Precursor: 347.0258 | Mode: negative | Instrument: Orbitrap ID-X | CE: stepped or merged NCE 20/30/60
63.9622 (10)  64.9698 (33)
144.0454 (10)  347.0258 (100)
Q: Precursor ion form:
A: [M-H]-
Q: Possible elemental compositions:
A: C16H13ClN2O3S (-1.3 ppm), C9H12F4N4O2S2 (-2.0 ppm), C9H4F4N8O3 (-3.4 ppm); 68 CHNOPSFCl formulas within 5 ppm
Q: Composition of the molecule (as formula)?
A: C16H13ClN2O3S
Q: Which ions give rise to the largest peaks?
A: 144.0454 C9H6NO-, 64.9698 HO2S-, 63.9622 O2S-
Q: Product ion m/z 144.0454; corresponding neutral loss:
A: C7H6ClNO2S
Q: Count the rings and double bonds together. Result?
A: 11
Q: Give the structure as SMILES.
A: O=S(=O)(NCc1cncc(-c2ccco2)c1)c1ccccc1Cl
